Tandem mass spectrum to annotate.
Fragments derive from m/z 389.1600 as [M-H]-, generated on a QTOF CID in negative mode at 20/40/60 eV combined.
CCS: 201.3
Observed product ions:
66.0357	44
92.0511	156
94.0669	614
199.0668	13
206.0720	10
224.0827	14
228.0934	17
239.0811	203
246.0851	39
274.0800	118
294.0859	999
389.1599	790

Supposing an [M-H]- ion, M works out to 389.1600 + 1.0073 = 390.1673 Da.
Accurate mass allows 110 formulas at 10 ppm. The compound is C20H21F3N4O (+1.4 ppm, 11 rings plus double bonds).
So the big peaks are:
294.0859 C14H11F3N3O-, loss of C6H9N
274.0800 C14H10F2N3O-, loss of C6H10FN
246.0851 C13H10F2N3-, loss of C7H10FNO
239.0811 C12H10F3N2-, loss of C8H10N2O
92.0511 C6H6N-, loss of C14H14F3N3O
Assign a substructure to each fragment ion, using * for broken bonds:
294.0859 *C(=O)NCc1ccc(-n2nc(C)cc2C)cc1C(F)(F)F
239.0811 *c1ccc(-n2nc(C)cc2C)cc1C(F)(F)F
92.0511 *C1(C#N)CCCC1
Everything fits 1-cyano-N-{[4-(3,5-dimethyl-1H-pyrazol-1-yl)-2-(trifluoromethyl)phenyl]methyl}cyclopentane-1-carboxamide, C20H21F3N4O, SMILES Cc1cc(C)n(-c2ccc(CNC(=O)C3(C#N)CCCC3)c(C(F)(F)F)c2)n1.
